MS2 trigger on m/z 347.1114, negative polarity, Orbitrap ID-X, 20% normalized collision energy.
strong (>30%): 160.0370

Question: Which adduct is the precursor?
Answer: [M-H]-
Question: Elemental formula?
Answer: C17H15F3N4O
Question: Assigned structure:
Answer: Cc1nc2cc(NC(=O)Nc3cccc(C(F)(F)F)c3)ccc2n1C
Question: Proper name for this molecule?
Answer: N-(1,2-dimethyl-1H-benzimidazol-5-yl)-N'-[3-(trifluoromethyl)phenyl]urea
